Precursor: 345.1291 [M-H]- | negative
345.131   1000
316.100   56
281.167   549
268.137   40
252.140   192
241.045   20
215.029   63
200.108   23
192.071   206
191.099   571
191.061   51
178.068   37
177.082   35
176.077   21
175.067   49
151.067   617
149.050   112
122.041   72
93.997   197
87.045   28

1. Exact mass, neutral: 346.1363
2. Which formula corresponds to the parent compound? C15H23FN2O4S
3. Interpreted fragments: 252.140 C14H19FNO2-, 122.041 C7H5FN-, 93.997 CH4NO2S-
4. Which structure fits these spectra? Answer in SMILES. CNS(=O)(=O)c1ccc(N2CC(COC)OC(C)(C)C2)c(F)c1
5. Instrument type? Bruker timsTOF Pro 2
6. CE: 40 eV
7. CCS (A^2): 190.6
